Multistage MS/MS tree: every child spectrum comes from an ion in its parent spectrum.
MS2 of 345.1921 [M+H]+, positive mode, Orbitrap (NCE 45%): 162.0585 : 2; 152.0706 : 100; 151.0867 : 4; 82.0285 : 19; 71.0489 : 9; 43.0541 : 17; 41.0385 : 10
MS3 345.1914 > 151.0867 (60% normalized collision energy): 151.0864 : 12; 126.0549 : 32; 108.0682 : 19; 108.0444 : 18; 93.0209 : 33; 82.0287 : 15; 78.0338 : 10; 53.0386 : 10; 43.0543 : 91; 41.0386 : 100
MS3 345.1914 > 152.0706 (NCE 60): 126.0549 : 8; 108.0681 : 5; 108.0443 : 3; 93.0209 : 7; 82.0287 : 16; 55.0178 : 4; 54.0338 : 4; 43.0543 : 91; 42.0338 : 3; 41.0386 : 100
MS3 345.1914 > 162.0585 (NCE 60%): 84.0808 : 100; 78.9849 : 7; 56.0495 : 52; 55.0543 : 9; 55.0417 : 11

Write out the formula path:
C18H25N4O3+ -(C10H14N2O2)-> C8H11N2O+
C18H25N4O3+ -(C10H15N3O)-> C8H10NO2+
{"formula": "C18H24N4O3", "smiles": "COc1ccnc(N2CCN(C(=O)c3c(C)noc3C(C)C)CC2)c1"}
